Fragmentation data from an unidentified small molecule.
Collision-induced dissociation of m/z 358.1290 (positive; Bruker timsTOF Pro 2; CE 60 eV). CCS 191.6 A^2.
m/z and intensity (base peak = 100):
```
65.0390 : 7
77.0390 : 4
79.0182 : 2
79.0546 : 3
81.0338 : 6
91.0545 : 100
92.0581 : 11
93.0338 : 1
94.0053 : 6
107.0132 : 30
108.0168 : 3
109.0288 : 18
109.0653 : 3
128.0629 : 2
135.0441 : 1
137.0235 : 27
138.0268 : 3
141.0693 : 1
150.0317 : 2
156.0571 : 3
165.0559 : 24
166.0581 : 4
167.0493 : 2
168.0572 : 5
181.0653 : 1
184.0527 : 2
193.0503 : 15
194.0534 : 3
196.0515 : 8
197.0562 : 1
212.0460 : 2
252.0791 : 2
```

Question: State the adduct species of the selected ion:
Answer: [M+H]+
Question: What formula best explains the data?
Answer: C19H19NO6
Question: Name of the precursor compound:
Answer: benzyl 2-[(8-methoxy-2,3-dihydro-1,4-benzodioxin-6-yl)formamido]acetate
Question: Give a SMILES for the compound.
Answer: COc1cc(C(=O)NCC(=O)OCc2ccccc2)cc2c1OCCO2
